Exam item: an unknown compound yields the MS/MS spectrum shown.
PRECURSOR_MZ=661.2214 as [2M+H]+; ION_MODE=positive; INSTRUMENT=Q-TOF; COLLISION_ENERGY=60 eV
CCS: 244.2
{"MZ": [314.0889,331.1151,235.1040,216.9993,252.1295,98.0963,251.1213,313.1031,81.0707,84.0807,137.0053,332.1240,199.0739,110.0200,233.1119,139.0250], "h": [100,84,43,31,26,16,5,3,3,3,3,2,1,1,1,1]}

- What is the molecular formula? C14H22N2O3S2
- Structure, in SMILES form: Cc1sc(C(=O)N2CCCCC2CN)cc1CS(C)(=O)=O
- What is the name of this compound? 1-{1-[4-(methanesulfonylmethyl)-5-methylthiophene-2-carbonyl]piperidin-2-yl}methanamine
